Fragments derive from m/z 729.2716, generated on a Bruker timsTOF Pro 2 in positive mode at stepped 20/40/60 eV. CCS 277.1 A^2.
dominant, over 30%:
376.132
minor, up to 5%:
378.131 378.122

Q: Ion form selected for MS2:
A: [2M+Na]+
Q: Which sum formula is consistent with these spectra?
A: C16H23N3O4S
